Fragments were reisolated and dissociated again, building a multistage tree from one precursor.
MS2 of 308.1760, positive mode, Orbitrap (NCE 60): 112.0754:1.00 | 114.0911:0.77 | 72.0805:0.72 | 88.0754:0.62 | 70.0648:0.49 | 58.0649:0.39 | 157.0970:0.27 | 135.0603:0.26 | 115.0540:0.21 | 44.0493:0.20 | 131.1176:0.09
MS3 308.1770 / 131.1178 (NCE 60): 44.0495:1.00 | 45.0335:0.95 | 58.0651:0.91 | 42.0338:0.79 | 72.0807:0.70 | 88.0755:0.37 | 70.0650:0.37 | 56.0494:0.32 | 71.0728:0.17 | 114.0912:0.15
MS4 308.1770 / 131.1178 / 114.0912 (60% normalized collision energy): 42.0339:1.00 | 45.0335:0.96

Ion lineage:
C16H23FN3O2+, minus C10H8FNO gives C6H15N2O+, minus H3N gives C6H12NO+
{"adduct": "[M+H]+", "formula": "C16H22FN3O2", "smiles": "CN1CCOC(CNC(=O)NC2CC2c2cccc(F)c2)C1"}
